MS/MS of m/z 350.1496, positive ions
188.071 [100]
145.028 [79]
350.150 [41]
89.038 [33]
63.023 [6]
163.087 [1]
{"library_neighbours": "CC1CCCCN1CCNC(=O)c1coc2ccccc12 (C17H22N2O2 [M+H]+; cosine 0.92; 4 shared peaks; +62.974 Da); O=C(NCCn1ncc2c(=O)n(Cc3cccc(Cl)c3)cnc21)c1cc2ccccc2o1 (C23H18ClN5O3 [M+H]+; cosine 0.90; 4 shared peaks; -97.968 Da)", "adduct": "[M+H]+", "candidate_formulas": "C20H19N3O3 (-0.9 ppm), C11H21FN7O3P (-1.2 ppm), C10H25FN3O7P (+2.6 ppm), C15H19F4N3O2 (+2.8 ppm), C15H22F3N3OS (-3.6 ppm); 29 CHNOPSFCl formulas within 5 ppm", "formula": "C20H19N3O3", "fragments": "188.071 C11H10NO2+, 145.028 C9H5O2+, 89.038 C7H5+", "smiles": "Cc1nn(CCNC(=O)c2cc3ccccc3o2)c(C)c1-c1ccco1", "instrument": "Orbitrap ID-X, MSn scans merged into one pseudo-MS2", "collision_energy": "merged NCE 20/30/40/60"}
